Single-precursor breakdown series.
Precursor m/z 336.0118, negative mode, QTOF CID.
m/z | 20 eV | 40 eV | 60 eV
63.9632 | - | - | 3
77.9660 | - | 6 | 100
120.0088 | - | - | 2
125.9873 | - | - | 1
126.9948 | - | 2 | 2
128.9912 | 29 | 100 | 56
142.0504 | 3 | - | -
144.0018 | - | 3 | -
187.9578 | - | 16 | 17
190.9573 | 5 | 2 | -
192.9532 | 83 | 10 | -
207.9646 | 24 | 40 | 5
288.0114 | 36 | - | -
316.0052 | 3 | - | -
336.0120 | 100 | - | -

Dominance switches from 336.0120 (C12H12ClFNO5S-) to 77.9660 (NO2S-) across the collision energy range.
Which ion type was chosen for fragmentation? [M-H]-
Annotate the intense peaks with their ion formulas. 207.9646 C6H4ClFNO2S-; 192.9532 C6H3ClFO2S-; 187.9578 C6H3ClNO2S-; 128.9912 C6H3ClF-; 77.9660 NO2S-
Deduce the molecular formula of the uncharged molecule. C12H13ClFNO5S
2D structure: O=C(O)C(NS(=O)(=O)c1cccc(Cl)c1F)C1CCOC1
